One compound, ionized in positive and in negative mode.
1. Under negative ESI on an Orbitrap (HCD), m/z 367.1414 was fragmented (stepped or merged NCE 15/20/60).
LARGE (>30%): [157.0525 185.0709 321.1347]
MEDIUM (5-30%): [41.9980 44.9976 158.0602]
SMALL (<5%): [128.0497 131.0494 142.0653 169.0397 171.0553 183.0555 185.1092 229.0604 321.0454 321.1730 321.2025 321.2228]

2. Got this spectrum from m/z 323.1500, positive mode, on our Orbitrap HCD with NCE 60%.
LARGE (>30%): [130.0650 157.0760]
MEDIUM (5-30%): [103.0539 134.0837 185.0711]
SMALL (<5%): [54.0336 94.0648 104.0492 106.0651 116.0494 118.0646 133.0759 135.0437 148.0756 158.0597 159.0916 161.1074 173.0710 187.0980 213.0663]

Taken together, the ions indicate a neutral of 322.1432 from 367.1414 as [M+HCOO]-, 322.1427 from 323.1500 as [M+H]+.
Question: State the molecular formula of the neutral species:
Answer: C18H18N4O2
Question: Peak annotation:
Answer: from the [M+H]+ precursor, 213.0663 C12H9N2O2+, 185.0711 C11H9N2O+, 157.0760 C10H9N2+, 134.0837 C8H10N2+, 54.0336 C3H4N+
Question: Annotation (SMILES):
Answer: O=C(Cn1cc(-c2ccccc2)ncc1=O)NCCn1cccc1
